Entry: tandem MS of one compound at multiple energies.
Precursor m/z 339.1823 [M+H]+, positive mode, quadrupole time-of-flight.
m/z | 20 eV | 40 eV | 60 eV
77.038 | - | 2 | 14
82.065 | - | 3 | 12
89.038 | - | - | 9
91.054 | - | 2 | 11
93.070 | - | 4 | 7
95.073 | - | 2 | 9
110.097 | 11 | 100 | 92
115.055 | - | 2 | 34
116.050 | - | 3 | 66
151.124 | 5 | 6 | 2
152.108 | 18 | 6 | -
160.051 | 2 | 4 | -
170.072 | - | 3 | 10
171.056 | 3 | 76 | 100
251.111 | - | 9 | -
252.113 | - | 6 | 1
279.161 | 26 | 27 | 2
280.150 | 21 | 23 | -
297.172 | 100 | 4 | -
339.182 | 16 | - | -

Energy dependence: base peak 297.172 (C17H21N4O+) at low CE -> 171.056 (C10H7N2O+) at high CE.
{"fragments": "297.172 C17H21N4O+, 279.161 C17H19N4+, 171.056 C10H7N2O+, 152.108 C9H14NO+, 116.050 C8H6N+, 110.097 C7H12N+, 91.054 C7H7+, 82.065 C5H8N+", "formula": "C19H22N4O2", "smiles": "CC(=O)N1CCCC1C1(NC(=O)c2cc(-c3ccccc3)[nH]n2)CC1", "name": "N-[1-(1-acetylpyrrolidin-2-yl)cyclopropyl]-5-phenyl-1H-pyrazole-3-carboxamide"}
